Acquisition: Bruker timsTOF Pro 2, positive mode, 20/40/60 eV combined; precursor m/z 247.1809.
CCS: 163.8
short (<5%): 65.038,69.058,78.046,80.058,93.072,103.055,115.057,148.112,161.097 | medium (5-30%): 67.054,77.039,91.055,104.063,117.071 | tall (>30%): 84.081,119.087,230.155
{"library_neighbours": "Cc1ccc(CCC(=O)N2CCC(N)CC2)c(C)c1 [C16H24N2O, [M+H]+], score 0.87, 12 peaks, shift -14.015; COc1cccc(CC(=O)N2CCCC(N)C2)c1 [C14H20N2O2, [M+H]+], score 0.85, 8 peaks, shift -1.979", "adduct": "[M+H]+", "formula": "C15H22N2O", "precursor_ion": "C15H23N2O+", "fragments": "230.155 C15H20NO+; 119.087 C9H11+; 91.055 C7H7+; 84.081 C5H10N+; 67.054 C5H7+", "neutral_losses": "H3N (ammonia) to 230.155", "diagnostic_ions": "91.055 = benzyl/tropylium, 77.039 = phenyl", "groups": "amide; primary amine; benzene ring", "smiles": "Cc1ccc(C)c(CC(=O)NCC(N)C2CC2)c1"}
